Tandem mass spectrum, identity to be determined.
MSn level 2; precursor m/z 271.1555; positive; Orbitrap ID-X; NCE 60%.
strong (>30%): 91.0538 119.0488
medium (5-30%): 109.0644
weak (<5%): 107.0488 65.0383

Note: [M+H]+ assumed; M = 271.1555 - 1.0073 = 270.1482 Da.
Formula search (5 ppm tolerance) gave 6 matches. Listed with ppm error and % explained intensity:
C15H18N4O +0.6 ppm, 100%
C11H23FO6 +1.3 ppm, 0%
C15H26S2 +2.3 ppm, 55%
C12H19FN4O2 -3.6 ppm, 100%
Parsimony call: C15H18N4O (+0.6 ppm, RDBE 9) beats C12H19FN4O2, which covers the fragments equally but needs more heteroatom kinds.
Fragment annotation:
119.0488 C8H7O+, loss of C7H12N4
107.0488 C7H7O+, loss of C8H12N4
91.0538 C7H7+, loss of C8H12N4O
Suggested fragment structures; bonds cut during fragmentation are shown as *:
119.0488 *C(=O)c1ccccc1C
107.0488 *C(=O)c1ccccc1*
91.0538 *c1ccccc1C
Confirmed: Cc1nc(C2CCN(C(=O)c3ccccc3C)C2)n[nH]1 (C15H18N4O).
Note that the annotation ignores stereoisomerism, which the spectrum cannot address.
